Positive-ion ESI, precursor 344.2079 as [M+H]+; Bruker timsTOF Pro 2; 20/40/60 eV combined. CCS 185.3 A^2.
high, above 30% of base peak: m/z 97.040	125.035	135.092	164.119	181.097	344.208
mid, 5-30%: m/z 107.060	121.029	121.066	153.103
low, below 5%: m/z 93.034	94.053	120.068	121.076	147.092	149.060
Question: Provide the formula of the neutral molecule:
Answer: C18H25N5O2
Question: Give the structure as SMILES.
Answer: CC(C)Cn1[nH]c(CC(=O)N2CCCC(c3ncccn3)C2)cc1=O
